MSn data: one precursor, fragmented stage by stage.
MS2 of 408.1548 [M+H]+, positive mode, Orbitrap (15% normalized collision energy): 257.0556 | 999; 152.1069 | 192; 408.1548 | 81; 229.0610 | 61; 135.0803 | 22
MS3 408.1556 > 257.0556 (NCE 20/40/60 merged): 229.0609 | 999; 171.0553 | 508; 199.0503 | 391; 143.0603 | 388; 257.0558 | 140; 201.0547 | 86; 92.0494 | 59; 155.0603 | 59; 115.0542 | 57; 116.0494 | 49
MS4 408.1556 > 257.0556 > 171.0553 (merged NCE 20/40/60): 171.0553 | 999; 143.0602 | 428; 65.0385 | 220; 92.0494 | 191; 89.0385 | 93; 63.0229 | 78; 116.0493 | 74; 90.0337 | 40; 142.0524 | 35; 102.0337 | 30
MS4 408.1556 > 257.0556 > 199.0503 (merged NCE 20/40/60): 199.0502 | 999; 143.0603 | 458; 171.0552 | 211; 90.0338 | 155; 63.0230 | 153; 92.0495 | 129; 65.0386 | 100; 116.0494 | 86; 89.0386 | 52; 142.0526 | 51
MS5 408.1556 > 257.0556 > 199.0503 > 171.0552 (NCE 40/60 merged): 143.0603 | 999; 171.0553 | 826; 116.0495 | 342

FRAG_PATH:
C22H22N3O5+ -(C9H13NO)-> C13H9N2O4+ -(C3H2O3)-> C10H7N2O+
C22H22N3O5+ -(C9H13NO)-> C13H9N2O4+ -(C2H2O2)-> C11H7N2O2+ -(CO)-> C10H7N2O+
Q: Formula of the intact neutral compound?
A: C22H21N3O5
Q: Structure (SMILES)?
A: c1cc(-c2ccc(=O)n(CC(=O)NCCc3ccccc3OC)n2)cc2c1OCO2
